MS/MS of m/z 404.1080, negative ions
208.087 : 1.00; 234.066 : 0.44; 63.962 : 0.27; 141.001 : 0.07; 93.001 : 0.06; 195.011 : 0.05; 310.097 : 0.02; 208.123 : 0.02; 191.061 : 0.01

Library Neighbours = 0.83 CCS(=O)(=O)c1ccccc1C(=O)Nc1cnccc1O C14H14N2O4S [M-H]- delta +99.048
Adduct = [M-H]-
Neutral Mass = 405.1147
Formula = C22H19N3O3S
Fragments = 234.066 C14H8N3O-; 208.087 C13H10N3-; 63.962 O2S-
Smiles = CCS(=O)(=O)c1ccccc1C(=O)Nc1ccccc1-c1nc2ccccc2[nH]1
Instrument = Orbitrap ID-X
Collision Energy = NCE 60
